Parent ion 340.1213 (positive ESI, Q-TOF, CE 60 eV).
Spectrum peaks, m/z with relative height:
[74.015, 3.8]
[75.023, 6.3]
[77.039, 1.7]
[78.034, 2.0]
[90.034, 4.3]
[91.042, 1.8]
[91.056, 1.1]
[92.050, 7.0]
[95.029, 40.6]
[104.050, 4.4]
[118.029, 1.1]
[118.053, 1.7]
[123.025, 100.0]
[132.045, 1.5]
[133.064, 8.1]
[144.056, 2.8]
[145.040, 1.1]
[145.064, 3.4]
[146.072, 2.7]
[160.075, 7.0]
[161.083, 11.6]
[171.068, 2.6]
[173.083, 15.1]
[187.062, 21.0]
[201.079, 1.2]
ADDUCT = [M+H]+
FORMULA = C17H14FN5O2
RDBE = 13
SMILES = O=C(CNC(=O)c1ccccc1F)Nc1cccc(-n2cnnc2)c1
